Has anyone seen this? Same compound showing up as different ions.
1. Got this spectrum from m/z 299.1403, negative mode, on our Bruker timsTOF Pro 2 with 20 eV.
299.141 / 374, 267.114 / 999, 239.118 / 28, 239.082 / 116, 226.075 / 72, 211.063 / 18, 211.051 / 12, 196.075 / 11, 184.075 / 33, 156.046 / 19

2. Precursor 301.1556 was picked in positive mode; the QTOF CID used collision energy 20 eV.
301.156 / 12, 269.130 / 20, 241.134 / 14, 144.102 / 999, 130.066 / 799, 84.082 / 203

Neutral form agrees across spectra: 300.1476 from 299.1403 as [M-H]-, 300.1483 from 301.1556 as [M+H]+.
Chemical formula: C17H20N2O3. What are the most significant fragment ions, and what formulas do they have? from the [M+H]+ precursor, 144.102 C7H14NO2+, 130.066 C9H8N+, 84.082 C5H10N+. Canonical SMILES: COC(=O)C(C)N(C(=O)Cc1c[nH]c2ccccc12)C1CC1.
